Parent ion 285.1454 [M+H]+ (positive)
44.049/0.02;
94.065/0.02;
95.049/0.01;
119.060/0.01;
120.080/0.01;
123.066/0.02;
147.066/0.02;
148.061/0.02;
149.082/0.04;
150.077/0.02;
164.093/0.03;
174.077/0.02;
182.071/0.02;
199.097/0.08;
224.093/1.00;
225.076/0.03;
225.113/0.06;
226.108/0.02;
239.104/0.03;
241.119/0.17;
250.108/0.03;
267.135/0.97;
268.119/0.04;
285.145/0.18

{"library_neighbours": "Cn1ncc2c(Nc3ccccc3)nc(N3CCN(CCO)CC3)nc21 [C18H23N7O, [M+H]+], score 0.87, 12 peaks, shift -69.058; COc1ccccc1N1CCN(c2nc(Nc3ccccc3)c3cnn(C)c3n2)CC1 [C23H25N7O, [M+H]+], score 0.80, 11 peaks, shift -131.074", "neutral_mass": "284.1386", "formula": "C14H16N6O", "neutral_losses": "H3N (ammonia) to 268.119, H2O (water) to 267.135", "rdbe": "10", "smiles": "Cn1ncc2c(Nc3ccccc3)nc(NCCO)nc21", "instrument": "Orbitrap ID-X", "collision_energy": "NCE 45"}
